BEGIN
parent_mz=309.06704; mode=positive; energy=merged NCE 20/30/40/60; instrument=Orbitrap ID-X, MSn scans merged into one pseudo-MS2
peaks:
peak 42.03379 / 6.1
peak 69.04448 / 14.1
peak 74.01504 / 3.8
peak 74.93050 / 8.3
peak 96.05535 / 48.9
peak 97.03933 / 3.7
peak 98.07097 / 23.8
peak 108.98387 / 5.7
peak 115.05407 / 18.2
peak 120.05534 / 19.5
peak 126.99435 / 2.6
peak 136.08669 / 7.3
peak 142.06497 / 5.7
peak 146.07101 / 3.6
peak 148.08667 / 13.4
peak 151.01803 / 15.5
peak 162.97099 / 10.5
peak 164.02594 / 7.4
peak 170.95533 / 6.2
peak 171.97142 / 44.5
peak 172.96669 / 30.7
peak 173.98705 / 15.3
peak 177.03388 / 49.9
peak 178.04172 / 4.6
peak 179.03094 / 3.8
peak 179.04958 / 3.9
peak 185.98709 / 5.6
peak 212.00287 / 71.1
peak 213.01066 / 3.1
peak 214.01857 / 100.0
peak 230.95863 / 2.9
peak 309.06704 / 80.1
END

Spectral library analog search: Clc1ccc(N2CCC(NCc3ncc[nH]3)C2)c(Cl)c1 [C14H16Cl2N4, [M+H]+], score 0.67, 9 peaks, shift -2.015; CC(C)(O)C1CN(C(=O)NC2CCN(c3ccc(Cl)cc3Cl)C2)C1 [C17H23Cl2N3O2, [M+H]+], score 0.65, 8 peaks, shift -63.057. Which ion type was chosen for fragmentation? [M+H]+. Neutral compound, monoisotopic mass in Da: 308.0596. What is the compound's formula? C14H14Cl2N4. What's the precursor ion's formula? C14H15Cl2N4+. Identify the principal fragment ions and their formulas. 214.01857 C10H10Cl2N+, 212.00287 C10H8Cl2N+, 177.03388 C10H8ClN+. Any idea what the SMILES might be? Clc1ccc(N2CCC(Nc3cnccn3)C2)cc1Cl.
